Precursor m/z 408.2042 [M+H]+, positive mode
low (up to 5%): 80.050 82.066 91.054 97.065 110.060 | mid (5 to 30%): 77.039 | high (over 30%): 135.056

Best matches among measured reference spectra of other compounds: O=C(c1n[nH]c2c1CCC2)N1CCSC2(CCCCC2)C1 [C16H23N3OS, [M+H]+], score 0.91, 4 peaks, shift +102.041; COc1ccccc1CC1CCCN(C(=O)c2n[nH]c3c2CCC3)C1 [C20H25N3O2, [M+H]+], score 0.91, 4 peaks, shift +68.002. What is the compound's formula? C22H25N5O3. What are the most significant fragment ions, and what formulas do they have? 135.056 C7H7N2O+; 91.054 C7H7+; 77.039 C6H5+. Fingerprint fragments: 91.054 = benzyl/tropylium, 77.039 = phenyl. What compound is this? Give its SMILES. O(C)C1(c2nc(Cc3ccccc3)no2)CCN(C(=O)c2n[nH]c3c2CCC3)CC1. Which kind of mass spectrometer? Bruker timsTOF Pro 2. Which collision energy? 60 eV. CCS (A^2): 198.6.
